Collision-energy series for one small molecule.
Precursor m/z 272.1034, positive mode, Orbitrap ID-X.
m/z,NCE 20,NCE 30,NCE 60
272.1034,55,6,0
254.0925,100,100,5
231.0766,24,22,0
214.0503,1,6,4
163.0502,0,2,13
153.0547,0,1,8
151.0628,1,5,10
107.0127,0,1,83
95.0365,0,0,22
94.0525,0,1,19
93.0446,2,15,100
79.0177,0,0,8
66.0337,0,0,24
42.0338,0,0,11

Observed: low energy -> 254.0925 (C14H12N3O2+) base peak; high energy -> 93.0446 (C5H5N2+) base peak.
Which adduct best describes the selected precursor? [M+H]+
Give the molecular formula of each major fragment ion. 254.0925 C14H12N3O2+, 151.0628 C8H9NO2+, 107.0127 C6H3O2+, 95.0365 C5H5NO+, 94.0525 C5H6N2+, 93.0446 C5H5N2+
Formula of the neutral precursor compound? C14H13N3O3
Identify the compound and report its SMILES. Cc1nccc(C(=O)Nc2ccc3c(c2)OCCO3)n1
